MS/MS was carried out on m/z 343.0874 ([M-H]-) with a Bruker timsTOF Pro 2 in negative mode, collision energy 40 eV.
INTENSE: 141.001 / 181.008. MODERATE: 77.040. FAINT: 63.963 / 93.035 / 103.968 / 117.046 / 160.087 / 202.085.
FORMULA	C16H16N4O3S
FRAGMENTS	141.001 C6H5O2S-, 117.046 C7H5N2-, 77.040 C6H5-
NAME	N-{5-[3-(dimethylamino)phenyl]-1,3,4-oxadiazol-2-yl}benzenesulfonamide
SMILES	CN(C)c1cccc(-c2nnc(NS(=O)(=O)c3ccccc3)o2)c1
